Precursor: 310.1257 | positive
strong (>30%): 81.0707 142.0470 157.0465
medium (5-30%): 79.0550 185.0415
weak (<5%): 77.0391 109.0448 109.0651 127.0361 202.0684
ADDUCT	[M+H]+
CANDIDATE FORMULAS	C16H17F2NO3 (+2.5 ppm), C13H22Cl2FN3 (+3.0 ppm), C10H19N3O8 (+3.9 ppm), C10H19F4NO5 (-4.9 ppm), C11H18ClF2N5O (+5.3 ppm); 33 CHNOPSFCl formulas within 10 ppm
FORMULA	C16H17F2NO3
FRAGMENTS	185.0415 C9H7F2O2+; 157.0465 C8H7F2O+; 142.0470 C7H6F2N+; 127.0361 C7H5F2+; 81.0707 C6H9+; 77.0391 C6H5+
NAME	methyl 2-[(cyclohex-3-en-1-yl)formamido]-2-(2,5-difluorophenyl)acetate
SMILES	COC(=O)C(NC(=O)C1CC=CCC1)c1cc(F)ccc1F
INSTRUMENT	Bruker timsTOF Pro 2
COLLISION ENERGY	40 eV
CCS	166.8
